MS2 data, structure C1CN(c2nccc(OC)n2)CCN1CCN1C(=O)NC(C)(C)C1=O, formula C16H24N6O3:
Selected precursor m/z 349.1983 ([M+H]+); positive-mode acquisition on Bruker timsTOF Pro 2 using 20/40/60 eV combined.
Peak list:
MAJOR (above 30% of base peak):
349.1987 152.0825
MODERATE (5-30%):
127.0869 178.0980 155.0819 109.0400 95.0606 198.1243 112.0761
MINOR (below 5%):
124.0875 83.0605 96.0446
